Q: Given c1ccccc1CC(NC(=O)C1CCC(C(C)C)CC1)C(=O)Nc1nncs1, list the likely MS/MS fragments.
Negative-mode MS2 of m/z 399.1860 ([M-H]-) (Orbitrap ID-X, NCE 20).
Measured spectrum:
   ProductMz    intensity
      57.975         0.05
      99.996         0.85
     247.065         0.09
     298.179         0.15
     399.184         1.00
